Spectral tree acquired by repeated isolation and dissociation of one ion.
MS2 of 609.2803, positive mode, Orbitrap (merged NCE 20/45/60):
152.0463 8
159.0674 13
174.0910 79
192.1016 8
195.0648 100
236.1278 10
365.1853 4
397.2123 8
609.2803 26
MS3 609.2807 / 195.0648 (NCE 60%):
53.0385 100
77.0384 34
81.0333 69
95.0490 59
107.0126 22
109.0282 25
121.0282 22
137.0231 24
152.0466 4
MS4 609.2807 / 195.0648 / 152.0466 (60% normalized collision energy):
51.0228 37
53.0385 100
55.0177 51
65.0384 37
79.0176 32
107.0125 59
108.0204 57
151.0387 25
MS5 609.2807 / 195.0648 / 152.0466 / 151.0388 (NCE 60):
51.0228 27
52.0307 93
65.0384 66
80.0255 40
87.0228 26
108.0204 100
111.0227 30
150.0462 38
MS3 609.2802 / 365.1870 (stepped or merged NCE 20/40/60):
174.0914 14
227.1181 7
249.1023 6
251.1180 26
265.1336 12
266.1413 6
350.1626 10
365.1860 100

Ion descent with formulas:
C33H41N2O9+, minus C23H30N2O5 gives C10H11O4+, minus C2H3O gives C8H8O3+, minus H gives C8H7O3+
C33H41N2O9+, minus C11H16O6 gives C22H25N2O3+
{"adduct": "[M+H]+", "formula": "C33H40N2O9", "smiles": "COC(=O)C1C2CC3c4[nH]c5cc(OC)ccc5c4CCN3CC2CC(OC(=O)c2cc(OC)c(OC)c(OC)c2)C1OC", "name": "reserpine"}
